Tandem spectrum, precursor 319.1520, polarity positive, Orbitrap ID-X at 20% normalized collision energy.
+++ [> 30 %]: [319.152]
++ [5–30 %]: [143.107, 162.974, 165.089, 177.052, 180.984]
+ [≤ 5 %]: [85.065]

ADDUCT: [M+Na]+
FORMULA: C16H24O5
NAME: Ovalicin
SMILES: COC1C(=O)CCC2(CO2)C1(O)C1(C)OC1CC=C(C)C
